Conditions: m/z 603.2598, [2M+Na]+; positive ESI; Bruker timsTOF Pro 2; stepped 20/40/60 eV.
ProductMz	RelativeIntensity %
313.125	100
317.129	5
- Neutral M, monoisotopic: 290.1354
- Formula: C12H17F3N4O
- Major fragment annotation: 313.125 C12H17F3N4NaO+
